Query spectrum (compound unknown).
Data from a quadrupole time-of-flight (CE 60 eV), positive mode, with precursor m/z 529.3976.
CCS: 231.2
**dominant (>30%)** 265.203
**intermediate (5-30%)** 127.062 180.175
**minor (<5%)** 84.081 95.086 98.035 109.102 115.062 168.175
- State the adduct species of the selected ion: [2M+H]+
- Molecular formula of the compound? C14H24N4O
- Tentative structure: O=c1nc(CN2CCCC2CCC2CCCC2)[nH][nH]1
